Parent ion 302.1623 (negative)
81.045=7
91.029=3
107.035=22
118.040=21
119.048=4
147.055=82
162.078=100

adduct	[M-H]-
neutral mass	303.1695
candidate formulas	C15H21N5O2 (+0.2 ppm), C10H22ClN9 (+3.0 ppm), C9H23F2N5O4 (-7.4 ppm), C15H26FNO2S (+9.1 ppm); 14 CHNOPSFCl formulas within 10 ppm
formula	C15H21N5O2
smiles	C1CCC(O)(CC(=O)Nc2cc(-c3nccn3C)n[nH]2)CC1
instrument	Bruker timsTOF Pro 2
collision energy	60 eV
ccs	202.3
